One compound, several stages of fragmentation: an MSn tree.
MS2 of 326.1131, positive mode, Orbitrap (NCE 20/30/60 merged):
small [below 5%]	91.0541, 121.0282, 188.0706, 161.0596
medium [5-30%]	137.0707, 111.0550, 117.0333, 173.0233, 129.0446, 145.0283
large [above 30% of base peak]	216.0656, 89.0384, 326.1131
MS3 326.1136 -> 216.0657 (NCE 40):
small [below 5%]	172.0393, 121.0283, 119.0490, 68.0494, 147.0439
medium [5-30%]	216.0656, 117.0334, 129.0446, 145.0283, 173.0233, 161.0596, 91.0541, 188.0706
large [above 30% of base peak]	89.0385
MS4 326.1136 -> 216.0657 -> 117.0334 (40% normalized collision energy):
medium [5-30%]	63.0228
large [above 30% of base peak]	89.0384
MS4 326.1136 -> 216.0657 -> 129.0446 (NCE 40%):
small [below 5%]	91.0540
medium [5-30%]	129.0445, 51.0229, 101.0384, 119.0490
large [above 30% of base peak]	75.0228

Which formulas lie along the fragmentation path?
C17H16N3O4+ -(C5H6N2O)-> C12H10NO3+ -(C4H5NO2)-> C8H5O+
Which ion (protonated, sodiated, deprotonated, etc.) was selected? [M+H]+
State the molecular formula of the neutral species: C17H15N3O4
Enter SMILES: N(CCn1nc(C)ccc1=O)C(=O)c1cc(=O)c2ccccc2o1
